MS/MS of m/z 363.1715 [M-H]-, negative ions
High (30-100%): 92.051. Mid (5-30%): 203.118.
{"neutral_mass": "364.1787", "formula": "C22H24N2O3", "fragments": "203.118 C12H15N2O-, 92.051 C6H6N-", "smiles": "O=C(Nc1ccccc1)C1CCN(C(=O)Cc2ccc3c(c2)CCO3)CC1", "instrument": "Bruker timsTOF Pro 2", "collision_energy": "60 eV", "ccs": "191.9"}
